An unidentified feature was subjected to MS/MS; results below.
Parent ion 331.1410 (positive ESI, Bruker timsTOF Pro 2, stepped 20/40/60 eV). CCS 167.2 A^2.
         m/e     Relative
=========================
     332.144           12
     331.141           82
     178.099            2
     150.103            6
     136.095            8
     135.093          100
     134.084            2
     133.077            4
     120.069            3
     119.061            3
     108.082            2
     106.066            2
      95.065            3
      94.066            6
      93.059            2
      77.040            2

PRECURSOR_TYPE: [M+H]+
Which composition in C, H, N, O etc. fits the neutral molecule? C16H18N4O4
Structural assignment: Cn1ncc2c1CCCC2NC(=O)COc1cccc([N+](=O)[O-])c1
